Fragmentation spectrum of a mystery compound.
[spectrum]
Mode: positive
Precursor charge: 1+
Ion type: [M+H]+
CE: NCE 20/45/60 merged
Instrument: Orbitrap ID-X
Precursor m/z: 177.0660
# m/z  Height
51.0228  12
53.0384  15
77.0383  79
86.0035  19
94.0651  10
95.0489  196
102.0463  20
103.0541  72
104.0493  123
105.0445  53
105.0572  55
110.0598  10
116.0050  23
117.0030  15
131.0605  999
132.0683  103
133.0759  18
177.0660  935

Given [M+H]+, one obtains M = 177.0660 - 1.0073 = 176.0587 Da.
Note: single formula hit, C9H8N2O2, err +0.8 ppm, RDBE 7 (window 5 ppm).
Can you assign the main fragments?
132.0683 C8H8N2+, loss of CHO2
131.0605 C8H7N2+, loss of formic acid (or H2O + CO) (CH2O2)
77.0383 C6H5+, loss of C3H4N2O2; phenyl
The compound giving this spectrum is 2-(1H-indazol-6-yl)acetic acid, C9H8N2O2, SMILES c12cc(CC(=O)O)ccc1cn[nH]2.
